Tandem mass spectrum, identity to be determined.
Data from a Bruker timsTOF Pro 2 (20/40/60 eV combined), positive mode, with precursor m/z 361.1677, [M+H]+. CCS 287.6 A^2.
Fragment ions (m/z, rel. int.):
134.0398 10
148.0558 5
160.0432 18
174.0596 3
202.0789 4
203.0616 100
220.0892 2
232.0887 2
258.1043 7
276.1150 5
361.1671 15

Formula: C18H21FN4O3
Smiles: Cc1cc(C(=O)N2CC(OC(=O)NC(C)C)C2)nn1-c1ccc(F)cc1
